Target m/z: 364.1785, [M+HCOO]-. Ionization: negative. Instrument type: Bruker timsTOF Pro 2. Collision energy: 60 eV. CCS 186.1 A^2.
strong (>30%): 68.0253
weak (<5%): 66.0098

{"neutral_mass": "319.1808", "precursor_ion": "C17H23FN5O3-", "formula": "C16H22FN5O", "smiles": "CC(Cn1cncn1)NC(=O)NCC(C)(C)c1ccc(F)cc1"}
